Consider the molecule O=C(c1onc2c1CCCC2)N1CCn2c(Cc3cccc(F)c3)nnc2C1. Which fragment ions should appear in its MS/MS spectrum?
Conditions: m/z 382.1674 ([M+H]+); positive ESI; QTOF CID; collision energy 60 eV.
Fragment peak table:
80.014 13
109.045 100 C7H6F+
136.057 22
149.057 10
150.056 12 C8H8NO2+
190.078 20 C10H9FN3+
204.094 45 C11H11FN3+
231.105 35 C12H12FN4+
Ion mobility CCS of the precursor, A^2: 198.2
